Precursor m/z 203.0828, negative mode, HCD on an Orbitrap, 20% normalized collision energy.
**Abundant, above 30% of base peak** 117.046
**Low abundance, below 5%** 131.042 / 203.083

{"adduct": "[M-H]-", "neutral_mass": "204.0899", "formula": "C11H12N2O2", "smiles": "CC(Cn1cnc2ccccc21)C(=O)O"}
